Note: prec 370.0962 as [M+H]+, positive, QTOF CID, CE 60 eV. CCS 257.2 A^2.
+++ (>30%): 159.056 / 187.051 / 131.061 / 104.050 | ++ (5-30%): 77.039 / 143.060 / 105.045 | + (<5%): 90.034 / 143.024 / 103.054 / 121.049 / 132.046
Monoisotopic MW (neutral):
369.0880
Elemental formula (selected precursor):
C19H17ClN3O3+
Which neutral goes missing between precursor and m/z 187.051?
C9H10ClNO
Molecular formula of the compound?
C19H16ClN3O3
Detected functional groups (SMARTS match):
amide; phenol; benzene ring; pyridine; aryl chloride
Translate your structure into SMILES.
Oc1c(C(=O)N2CC(Oc3ccccc3Cl)C2)cnc2nc(C)ccc12
Name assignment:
3-[3-(2-chlorophenoxy)azetidine-1-carbonyl]-7-methyl-1,8-naphthyridin-4-ol
